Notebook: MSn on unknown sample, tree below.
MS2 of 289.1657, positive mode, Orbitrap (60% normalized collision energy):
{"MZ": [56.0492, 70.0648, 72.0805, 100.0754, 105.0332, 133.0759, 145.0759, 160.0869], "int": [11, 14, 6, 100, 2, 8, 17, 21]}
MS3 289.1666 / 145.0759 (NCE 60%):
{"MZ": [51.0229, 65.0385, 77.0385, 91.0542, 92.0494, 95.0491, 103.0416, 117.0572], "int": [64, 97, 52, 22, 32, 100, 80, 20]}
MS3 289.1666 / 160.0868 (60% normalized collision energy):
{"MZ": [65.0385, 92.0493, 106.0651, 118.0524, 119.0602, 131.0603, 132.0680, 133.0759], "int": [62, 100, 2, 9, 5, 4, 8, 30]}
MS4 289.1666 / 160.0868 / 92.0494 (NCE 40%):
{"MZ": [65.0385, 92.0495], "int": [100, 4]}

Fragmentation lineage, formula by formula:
C15H21N4O2+, minus C6H12N2O2 gives C9H9N2+
C15H21N4O2+, minus C6H11NO2 gives C9H10N3+, minus C3H4N2 gives C6H6N+
What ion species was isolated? [M+H]+
Deduce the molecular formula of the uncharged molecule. C15H20N4O2
SMILES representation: Cn1c(CNC(=O)CN2CCOCC2)nc2ccccc21
